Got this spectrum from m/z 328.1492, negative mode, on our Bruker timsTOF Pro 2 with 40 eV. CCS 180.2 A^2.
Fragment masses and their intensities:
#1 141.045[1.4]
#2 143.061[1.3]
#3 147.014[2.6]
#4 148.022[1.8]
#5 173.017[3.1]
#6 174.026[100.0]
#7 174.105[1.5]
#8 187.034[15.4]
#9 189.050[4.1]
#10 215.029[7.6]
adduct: [M-H]-
neutral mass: 329.1562
fragments: 215.029 C11H7N2OS-; 189.050 C10H9N2S-; 187.034 C10H7N2S-; 174.026 C9H6N2S-; 173.017 C9H5N2S-
formula: C18H23N3OS
smiles: CC1CCCCC1NC(=O)CSc1nc(-c2ccccc2)c[nH]1
name: N-(2-methylcyclohexyl)-2-[(4-phenyl-1H-imidazol-2-yl)sulfanyl]acetamide
